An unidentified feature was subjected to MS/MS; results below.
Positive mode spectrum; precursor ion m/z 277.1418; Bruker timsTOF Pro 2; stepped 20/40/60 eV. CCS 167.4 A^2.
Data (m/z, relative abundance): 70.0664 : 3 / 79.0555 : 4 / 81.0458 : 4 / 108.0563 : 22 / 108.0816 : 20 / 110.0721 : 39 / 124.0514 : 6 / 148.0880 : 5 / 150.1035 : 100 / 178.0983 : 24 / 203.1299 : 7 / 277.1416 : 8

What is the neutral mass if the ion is [M+H]+? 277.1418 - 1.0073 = 276.1345 Da.
Formula: C12H16N6O2, +3.8 ppm, RDBE 8 (one of 18 candidates at 10 ppm).
Identify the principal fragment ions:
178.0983 C9H12N3O+, loss of C3H5N3O
150.1035 C8H12N3+, loss of C4H5N3O2
124.0514 C5H6N3O+, loss of C7H11N3O
110.0721 C5H8N3+, loss of C7H9N3O2
108.0563 C5H6N3+, loss of C7H11N3O2
Record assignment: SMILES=Cn1ccc(N2CCCC(n3cc(CO)nn3)C2=O)n1; formula=C12H16N6O2
